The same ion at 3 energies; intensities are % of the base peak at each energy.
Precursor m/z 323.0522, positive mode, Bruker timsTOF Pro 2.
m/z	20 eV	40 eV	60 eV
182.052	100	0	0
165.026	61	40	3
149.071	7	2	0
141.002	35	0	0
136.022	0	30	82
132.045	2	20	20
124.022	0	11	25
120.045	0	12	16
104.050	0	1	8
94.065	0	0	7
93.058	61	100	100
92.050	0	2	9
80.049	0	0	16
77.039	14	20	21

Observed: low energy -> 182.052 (C8H10N2OS+) base peak; high energy -> 93.058 (C6H7N+) base peak.
Name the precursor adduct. [M+H]+
Annotate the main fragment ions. 182.052 C8H10N2OS+, 165.026 C8H7NOS+, 141.002 C6H5O2S+, 136.022 C7H6NS+, 124.022 C6H6NS+, 93.058 C6H7N+, 77.039 C6H5+
Chemical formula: C14H14N2O3S2
Canonical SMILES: C(N)(=O)CSc1ccccc1NS(=O)(=O)c1ccccc1
Which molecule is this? 2-[(2-benzenesulfonamidophenyl)sulfanyl]acetamide
